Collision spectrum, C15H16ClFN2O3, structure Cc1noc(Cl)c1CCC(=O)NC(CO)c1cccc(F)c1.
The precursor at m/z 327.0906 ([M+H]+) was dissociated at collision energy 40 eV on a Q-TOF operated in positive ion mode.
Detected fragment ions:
major, > 30 %: m/z 75.996 91.055 101.039 111.056 121.045 130.006 138.072
moderate, 5–30 %: m/z 97.046 102.011 108.044 109.045 112.040 118.066 119.049 139.056 144.021
